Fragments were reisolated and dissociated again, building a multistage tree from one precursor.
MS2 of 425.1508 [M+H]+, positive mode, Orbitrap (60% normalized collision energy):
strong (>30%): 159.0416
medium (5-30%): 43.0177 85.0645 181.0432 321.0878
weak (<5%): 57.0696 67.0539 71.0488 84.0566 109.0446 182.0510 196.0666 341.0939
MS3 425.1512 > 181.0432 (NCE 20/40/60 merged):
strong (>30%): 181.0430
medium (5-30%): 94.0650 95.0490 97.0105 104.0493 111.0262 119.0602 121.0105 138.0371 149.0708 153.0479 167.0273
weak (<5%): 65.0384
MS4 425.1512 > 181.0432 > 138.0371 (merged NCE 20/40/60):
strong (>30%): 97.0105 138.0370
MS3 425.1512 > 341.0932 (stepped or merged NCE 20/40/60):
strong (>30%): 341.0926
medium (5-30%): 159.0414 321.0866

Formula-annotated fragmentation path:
C21H24F3N2O2S+ -(C13H15F3O)-> C8H9N2OS+ -(CHNO)-> C7H8NS+
C21H24F3N2O2S+ -(C5H8O)-> C16H16F3N2OS+
Formula: C21H23F3N2O2S
Smiles: O=c1nc(SCc2ccc(C(F)(F)F)cc2)c2c(n1CC1CCCO1)CCCC2
